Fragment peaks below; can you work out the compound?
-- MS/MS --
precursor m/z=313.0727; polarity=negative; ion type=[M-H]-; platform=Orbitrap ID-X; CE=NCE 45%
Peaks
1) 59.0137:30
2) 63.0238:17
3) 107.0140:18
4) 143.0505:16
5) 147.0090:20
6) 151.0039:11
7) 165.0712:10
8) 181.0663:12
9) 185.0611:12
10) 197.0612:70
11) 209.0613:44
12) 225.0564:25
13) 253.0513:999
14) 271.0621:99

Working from [M-H]-: M = 313.0727 + 1.0073 = 314.0800 Da.
5 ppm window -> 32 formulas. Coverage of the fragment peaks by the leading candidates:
C8H16FN4O6P +2.6 ppm, 98%
C17H14O6 +3.0 ppm, 100%
C15H16F2O3S +3.7 ppm, 95%
Result: C17H14O6 (+3.0 ppm, RDBE 11). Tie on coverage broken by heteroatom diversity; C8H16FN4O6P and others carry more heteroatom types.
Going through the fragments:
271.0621 C15H11O5-, loss of ketene (C2H2O)
253.0513 C15H9O4-, loss of acetic acid (C2H4O2)
209.0613 C14H9O2-, loss of C3H4O4
197.0612 C13H9O2-, loss of C4H4O4
59.0137 C2H3O2-, loss of C15H10O4; acetate or sugar cross-ring ion
Likely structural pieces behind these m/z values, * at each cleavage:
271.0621 *OC1C(=O)c2c(O)cc(O)cc2OC1c1ccccc1
253.0513 *C1C(=O)c2c(O)cc(O)cc2OC1c1ccccc1
59.0137 *OC(C)=O
Spectrum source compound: c1c(O)cc2c(c1O)C(=O)C(OC(C)=O)C(c1ccccc1)O2, C17H14O6.
The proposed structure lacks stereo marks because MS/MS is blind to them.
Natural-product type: Shikimates and Phenylpropanoids; Flavonoids; Dihydroflavonols
